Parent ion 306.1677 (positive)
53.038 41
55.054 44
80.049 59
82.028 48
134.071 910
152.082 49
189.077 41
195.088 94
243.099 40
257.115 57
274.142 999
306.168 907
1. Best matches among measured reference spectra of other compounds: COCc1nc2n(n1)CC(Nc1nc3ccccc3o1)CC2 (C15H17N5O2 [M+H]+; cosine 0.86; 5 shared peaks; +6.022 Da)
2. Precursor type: [M+H]+
3. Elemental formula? C13H19N7O2
4. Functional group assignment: methoxy, urea, pyrazole
5. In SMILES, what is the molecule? COCc1nc2n(n1)CC(NC(=O)Nc1cnn(C)c1)CC2
6. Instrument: Orbitrap ID-X
7. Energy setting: stepped or merged NCE 15/20/60
